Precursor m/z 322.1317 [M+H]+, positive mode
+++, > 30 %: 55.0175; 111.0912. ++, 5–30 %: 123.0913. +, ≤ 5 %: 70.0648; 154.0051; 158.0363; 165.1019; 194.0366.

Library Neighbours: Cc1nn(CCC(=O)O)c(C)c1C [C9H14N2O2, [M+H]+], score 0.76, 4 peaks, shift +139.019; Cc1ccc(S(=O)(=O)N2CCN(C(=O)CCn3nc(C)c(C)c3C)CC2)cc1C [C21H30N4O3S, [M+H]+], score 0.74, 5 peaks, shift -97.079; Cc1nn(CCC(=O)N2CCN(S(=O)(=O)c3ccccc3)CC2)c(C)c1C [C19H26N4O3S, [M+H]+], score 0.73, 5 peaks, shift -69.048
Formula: C16H20ClN3O2
Groups: amide, methoxy, benzene ring, pyrazole, aryl chloride
Smiles: COc1ccc(Cl)cc1NC(=O)CCn1nc(C)c(C)c1C
Name: N-(5-chloro-2-methoxyphenyl)-3-(3,4,5-trimethyl-1H-pyrazol-1-yl)propanamide
Instrument: Orbitrap ID-X
Collision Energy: 60% (normalized)
